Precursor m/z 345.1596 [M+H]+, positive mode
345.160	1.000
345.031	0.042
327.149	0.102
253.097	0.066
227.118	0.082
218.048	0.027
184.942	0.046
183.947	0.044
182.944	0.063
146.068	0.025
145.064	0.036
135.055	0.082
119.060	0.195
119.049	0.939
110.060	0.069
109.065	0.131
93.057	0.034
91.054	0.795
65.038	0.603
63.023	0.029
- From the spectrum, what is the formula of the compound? C22H20N2O2
- Enter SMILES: Cc1ccc(NC(=O)c2cccc(NC(=O)Cc3ccccc3)c2)cc1
- Instrument: Orbitrap ID-X, MSn scans merged into one pseudo-MS2
- Which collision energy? merged NCE 20/40/45/60
